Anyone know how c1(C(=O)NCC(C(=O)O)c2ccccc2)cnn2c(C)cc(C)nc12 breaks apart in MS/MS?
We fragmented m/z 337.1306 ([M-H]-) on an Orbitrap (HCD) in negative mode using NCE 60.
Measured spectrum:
41.998:1.00 (CNO-);65.014:0.09;146.072:0.16 (C8H8N3-)
